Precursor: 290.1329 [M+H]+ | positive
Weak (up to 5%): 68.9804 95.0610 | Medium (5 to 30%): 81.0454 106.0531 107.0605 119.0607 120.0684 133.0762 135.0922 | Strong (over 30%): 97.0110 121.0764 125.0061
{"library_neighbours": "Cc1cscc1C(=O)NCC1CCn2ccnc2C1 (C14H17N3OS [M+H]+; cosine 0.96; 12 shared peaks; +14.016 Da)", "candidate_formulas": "C7H21ClFN7S (+1.6 ppm), C15H19N3OS (+2.6 ppm), C13H24NO2PS (-3.2 ppm), C20H16FN (-3.6 ppm), C13H21FNO3P (+4.5 ppm); 26 CHNOPSFCl formulas within 10 ppm", "formula": "C15H19N3OS", "fragments": "135.0922 C8H11N2+; 125.0061 C6H5OS+; 121.0764 C7H9N2+; 120.0684 C7H8N2+; 119.0607 C7H7N2+; 107.0605 C6H7N2+; 97.0110 C5H5S+; 81.0454 C4H5N2+", "smiles": "C1(CN(C)C(=O)c2cscc2C)CCn2ccnc2C1", "name": "N-({5H,6H,7H,8H-imidazo[1,2-a]pyridin-7-yl}methyl)-N,4-dimethylthiophene-3-carboxamide", "instrument": "Bruker timsTOF Pro 2", "collision_energy": "60 eV", "ccs": "166.4"}
